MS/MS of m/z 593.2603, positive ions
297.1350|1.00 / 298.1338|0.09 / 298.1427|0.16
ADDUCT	[2M+H]+
FORMULA	C16H16N4O2
FRAGMENTS	297.1350 C16H17N4O2+
RDBE	11
INSTRUMENT	Bruker timsTOF Pro 2
COLLISION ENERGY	20 eV
CCS	234.4
